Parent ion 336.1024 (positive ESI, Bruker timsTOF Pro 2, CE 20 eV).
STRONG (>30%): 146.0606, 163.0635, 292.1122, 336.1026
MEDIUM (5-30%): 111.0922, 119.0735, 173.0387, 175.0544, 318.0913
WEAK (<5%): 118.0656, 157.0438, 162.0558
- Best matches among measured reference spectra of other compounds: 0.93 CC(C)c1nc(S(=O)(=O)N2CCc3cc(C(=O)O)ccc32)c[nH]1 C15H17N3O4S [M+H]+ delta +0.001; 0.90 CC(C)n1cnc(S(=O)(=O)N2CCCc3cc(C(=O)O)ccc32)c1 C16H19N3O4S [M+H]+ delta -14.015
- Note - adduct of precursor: [M+H]+
- Possible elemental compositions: C12H16ClF2N5O2 (-2.8 ppm), C15H17N3O4S (+3.4 ppm), C10H21ClF2N3O3P (-7.7 ppm), C17H18ClNO4 (+8.0 ppm); 79 CHNOPSFCl formulas within 10 ppm
- Molecular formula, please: C15H17N3O4S
- For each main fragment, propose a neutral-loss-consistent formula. 292.1122 C14H18N3O2S+, 163.0635 C9H9NO2+, 146.0606 C9H8NO+
- Enter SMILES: c12cc(C(=O)O)ccc1N(S(=O)(=O)c1cn(CC)c(C)n1)CC2
